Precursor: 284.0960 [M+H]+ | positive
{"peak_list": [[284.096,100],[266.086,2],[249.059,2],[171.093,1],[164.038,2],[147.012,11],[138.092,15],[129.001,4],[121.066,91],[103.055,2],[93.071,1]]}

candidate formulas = C13H17NO4S (+3.2 ppm), C9H16F2N3O3P (-3.6 ppm), C11H20ClFNO2P (-6.0 ppm), C10H15F2NO6 (+7.0 ppm); 25 CHNOPSFCl formulas within 10 ppm
formula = C13H17NO4S
smiles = O=C(NCCc1ccccc1O)C1CCS(=O)(=O)C1
name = N-[2-(2-hydroxyphenyl)ethyl]-1,1-dioxo-1lambda6-thiolane-3-carboxamide
instrument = Bruker timsTOF Pro 2
collision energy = 20 eV
ccs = 163.3
